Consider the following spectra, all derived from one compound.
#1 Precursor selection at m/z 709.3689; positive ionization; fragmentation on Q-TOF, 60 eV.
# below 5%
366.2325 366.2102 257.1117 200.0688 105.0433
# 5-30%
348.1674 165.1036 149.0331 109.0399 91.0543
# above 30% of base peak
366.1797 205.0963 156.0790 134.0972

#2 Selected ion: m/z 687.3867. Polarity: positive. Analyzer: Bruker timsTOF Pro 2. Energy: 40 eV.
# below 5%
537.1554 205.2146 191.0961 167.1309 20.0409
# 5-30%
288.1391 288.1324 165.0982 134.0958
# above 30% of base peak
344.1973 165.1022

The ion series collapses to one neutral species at 343.1898 from 709.3689 as [2M+Na]+, 343.1897 from 687.3867 as [2M+H]+.
- Which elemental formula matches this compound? C19H25N3O3
- Annotate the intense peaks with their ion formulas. from the [2M+Na]+ precursor, 366.1797 C19H25N3NaO3+; 165.1036 C9H13N2O+; 156.0790 C9H11NNa+; 134.0972 C9H12N+; 109.0399 C5H5N2O+
- What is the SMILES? C(c1ccccc1)N(C(=O)c1cn(C(C)(C)C)nc1C)C(C)C(=O)O
- Compound: 2-[N-benzyl-1-(1-tert-butyl-3-methyl-1H-pyrazol-4-yl)formamido]propanoic acid
